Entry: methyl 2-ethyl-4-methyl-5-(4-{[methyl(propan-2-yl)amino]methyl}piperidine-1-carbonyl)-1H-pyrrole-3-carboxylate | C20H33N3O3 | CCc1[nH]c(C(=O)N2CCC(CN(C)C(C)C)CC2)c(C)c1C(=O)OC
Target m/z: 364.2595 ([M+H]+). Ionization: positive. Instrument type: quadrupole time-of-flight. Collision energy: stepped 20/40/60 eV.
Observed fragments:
98.097:100 162.056:2 171.187:47 194.082:17 364.261:31
